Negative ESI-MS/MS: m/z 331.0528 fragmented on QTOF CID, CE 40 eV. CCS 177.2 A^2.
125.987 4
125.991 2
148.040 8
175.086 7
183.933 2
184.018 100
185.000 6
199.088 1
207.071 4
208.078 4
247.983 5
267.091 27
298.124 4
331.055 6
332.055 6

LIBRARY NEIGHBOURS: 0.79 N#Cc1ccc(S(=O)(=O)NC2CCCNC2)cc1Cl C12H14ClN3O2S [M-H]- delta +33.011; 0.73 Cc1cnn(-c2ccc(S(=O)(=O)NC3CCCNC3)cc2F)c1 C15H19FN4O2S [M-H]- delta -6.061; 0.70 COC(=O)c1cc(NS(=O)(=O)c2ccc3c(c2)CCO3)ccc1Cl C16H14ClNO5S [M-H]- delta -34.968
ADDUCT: [M-H]-
FORMULA: C13H17ClN2O4S
SMILES: COC(=O)c1ccc(S(=O)(=O)NC2CCCNC2)cc1Cl
